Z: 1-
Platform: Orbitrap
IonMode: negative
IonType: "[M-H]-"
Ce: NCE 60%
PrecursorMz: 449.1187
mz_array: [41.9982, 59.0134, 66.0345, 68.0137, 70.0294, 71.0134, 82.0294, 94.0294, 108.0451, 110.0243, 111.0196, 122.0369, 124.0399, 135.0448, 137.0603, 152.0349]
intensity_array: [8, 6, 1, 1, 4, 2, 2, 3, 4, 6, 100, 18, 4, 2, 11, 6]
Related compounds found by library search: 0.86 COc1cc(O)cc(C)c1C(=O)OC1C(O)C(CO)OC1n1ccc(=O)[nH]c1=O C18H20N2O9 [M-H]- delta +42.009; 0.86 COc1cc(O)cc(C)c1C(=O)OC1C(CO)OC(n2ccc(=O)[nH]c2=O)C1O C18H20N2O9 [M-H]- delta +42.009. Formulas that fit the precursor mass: C17H27F4O5PS (+1.5 ppm), C20H22N2O10 (-3.3 ppm), C16H17F2N10O2P (+4.0 ppm), C11H24ClF5N6O3S (+4.5 ppm); 152 CHNOPSFCl formulas within 5 ppm. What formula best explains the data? C20H22N2O10. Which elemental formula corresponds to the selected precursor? C20H21N2O10-. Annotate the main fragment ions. 137.0603 C8H9O2-, 122.0369 C7H6O2-, 111.0196 C4H3N2O2-. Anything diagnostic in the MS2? 59.0134 = acetate or sugar cross-ring ion; 41.9982 = cyanate. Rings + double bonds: 11. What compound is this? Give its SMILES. COc1cc(O)cc(C)c1C(=O)OC1C(CO)OC(n2ccc(=O)[nH]c2=O)C1OC(C)=O. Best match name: kipukasin B. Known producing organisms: Aspergillus versicolor.
